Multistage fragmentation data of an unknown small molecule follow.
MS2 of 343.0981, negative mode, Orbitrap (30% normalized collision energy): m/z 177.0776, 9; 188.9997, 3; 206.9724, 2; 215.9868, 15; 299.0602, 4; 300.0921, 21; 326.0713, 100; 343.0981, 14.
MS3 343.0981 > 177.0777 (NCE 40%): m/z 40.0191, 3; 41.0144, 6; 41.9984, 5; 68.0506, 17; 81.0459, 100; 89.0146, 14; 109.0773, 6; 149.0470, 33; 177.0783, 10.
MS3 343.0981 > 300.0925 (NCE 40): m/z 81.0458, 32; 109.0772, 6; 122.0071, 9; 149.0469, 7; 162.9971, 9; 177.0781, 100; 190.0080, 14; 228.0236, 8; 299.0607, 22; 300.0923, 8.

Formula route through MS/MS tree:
C15H15N6O2S- -(CHNO)-> C14H14N5OS-
1. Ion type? [M-H]-
2. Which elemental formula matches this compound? C15H16N6O2S
3. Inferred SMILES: CCn1nc(C)cc1C(=O)Nc1nc(-c2c[nH]c(C(N)=O)c2)cs1
